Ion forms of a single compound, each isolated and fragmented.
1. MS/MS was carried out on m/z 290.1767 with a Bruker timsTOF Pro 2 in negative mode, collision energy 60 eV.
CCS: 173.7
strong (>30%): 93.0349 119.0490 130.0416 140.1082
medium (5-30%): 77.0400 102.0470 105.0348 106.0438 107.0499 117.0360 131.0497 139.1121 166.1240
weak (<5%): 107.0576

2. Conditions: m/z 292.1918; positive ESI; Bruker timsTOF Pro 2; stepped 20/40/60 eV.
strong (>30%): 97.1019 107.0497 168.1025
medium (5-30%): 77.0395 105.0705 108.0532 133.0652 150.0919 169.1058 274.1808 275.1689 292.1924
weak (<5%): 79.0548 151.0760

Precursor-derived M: 291.1840 from 290.1767 as [M-H]-; 291.1845 from 292.1918 as [M+H]+.
Question: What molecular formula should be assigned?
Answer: C17H25NO3
Question: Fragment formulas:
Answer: from the [M-H]- precursor, 140.1082 C8H14NO-, 130.0416 C9H6O-, 119.0490 C8H7O-, 93.0349 C6H5O-, 77.0400 C6H5-
Question: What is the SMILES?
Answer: O=C(NC(CO)Cc1ccc(O)cc1)C1CCCCCC1
